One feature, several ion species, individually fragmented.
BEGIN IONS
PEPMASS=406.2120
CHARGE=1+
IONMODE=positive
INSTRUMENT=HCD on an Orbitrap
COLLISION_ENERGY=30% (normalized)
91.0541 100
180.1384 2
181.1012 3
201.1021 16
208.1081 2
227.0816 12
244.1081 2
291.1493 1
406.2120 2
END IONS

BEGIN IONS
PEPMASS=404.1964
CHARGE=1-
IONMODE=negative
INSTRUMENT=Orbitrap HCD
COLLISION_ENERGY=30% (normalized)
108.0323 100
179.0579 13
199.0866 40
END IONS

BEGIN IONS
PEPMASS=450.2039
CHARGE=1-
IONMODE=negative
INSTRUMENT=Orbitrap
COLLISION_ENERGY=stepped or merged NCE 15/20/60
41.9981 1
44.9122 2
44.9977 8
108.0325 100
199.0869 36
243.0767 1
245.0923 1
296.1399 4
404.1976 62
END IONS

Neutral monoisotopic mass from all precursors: 405.2047 from 406.2120 as [M+H]+, 405.2037 from 404.1964 as [M-H]-, 405.2057 from 450.2039 as [M+HCOO]-.
What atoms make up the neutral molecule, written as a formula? C24H27N3O3. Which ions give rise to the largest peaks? from the [M-H]- precursor, 199.0866 C12H11N2O-; 108.0323 C5H4N2O-. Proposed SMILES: CC(C)(COCc1ccccc1)NC(=O)Nc1ccc(=O)n(Cc2ccccc2)c1.
